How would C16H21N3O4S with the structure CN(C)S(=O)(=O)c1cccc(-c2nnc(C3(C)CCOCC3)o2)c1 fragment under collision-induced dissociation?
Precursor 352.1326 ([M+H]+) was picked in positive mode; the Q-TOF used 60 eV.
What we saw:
ion 146.0483: 100 = C8H6N2O+
ion 81.0715: 77 = C6H9+
ion 105.0346: 74
ion 226.1109: 48
ion 79.0555: 44 = C6H7+
ion 118.0535: 42 = C7H6N2+
ion 210.0793: 41
ion 186.0796: 35
ion 168.9958: 30
ion 77.0399: 30 = C6H5+
ion 90.0348: 29
ion 244.1214: 29 = C14H16N2O2+
CCS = 187.9
